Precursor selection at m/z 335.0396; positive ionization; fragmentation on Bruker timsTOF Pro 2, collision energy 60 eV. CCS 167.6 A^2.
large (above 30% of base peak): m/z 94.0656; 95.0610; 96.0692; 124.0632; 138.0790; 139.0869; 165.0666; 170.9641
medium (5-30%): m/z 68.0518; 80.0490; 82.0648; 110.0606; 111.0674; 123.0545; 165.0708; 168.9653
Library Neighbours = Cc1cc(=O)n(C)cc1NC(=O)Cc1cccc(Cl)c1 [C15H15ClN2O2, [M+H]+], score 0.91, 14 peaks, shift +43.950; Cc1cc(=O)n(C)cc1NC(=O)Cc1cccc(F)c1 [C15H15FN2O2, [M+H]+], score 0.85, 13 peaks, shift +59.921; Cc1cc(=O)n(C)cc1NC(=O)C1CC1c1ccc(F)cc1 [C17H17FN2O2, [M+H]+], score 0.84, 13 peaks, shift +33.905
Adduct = [M+H]+
Neutral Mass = 334.0317
Formula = C15H15BrN2O2
Fragments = 139.0869 C7H11N2O+; 124.0632 C6H8N2O+; 95.0610 C5H7N2+
Groups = amide; benzene ring; pyridine; aryl bromide
Smiles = Cc1cc(=O)n(C)cc1NC(=O)Cc1ccccc1Br
